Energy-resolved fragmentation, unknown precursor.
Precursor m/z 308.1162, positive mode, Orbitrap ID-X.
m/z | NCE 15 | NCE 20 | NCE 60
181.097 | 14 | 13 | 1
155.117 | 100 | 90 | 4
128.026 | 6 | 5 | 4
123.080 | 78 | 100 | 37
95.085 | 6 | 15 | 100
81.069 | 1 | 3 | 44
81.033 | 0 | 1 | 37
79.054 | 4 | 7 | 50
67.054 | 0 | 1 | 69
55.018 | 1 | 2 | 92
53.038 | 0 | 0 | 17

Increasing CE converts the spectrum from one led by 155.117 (C8H15N2O+) to one led by 95.085 (C7H11+).
- Anyone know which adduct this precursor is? [M+H]+
- Interpreted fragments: 181.097 C9H13N2O2+, 155.117 C8H15N2O+, 123.080 C8H11O+, 95.085 C7H11+, 81.069 C6H9+, 81.033 C5H5O+, 79.054 C6H7+, 67.054 C5H7+
- Which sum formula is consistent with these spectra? C15H18ClN3O2
- Likely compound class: Benzene and substituted derivatives / N-phenylureas
- Suggested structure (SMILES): O=C(NNC(=O)C1C2CCCCC21)Nc1ccc(Cl)cc1
